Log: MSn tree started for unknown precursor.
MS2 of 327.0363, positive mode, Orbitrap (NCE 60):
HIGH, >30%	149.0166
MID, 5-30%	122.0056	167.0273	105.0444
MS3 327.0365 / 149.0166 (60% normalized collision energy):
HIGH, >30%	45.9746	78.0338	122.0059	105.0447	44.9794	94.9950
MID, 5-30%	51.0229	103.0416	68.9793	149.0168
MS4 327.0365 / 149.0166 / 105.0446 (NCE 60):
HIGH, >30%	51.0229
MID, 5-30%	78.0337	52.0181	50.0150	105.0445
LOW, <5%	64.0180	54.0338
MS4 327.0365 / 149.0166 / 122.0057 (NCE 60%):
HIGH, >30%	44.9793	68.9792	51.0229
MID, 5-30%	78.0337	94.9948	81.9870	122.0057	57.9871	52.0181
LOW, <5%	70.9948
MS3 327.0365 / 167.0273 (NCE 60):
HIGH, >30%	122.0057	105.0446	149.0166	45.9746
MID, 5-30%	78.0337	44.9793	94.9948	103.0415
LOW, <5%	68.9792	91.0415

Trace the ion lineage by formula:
C15H11N4OS2+, minus C8H6N2OS gives C7H5N2S+, minus CS gives C6H5N2+
C15H11N4OS2+, minus C8H6N2OS gives C7H5N2S+, minus CHN gives C6H4NS+
- Adduct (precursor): [M+H]+
- Deduce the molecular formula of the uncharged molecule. C15H10N4OS2
- Identify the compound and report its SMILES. O=c1nc(SCc2cccc3nsnc23)[nH]c2ccccc12
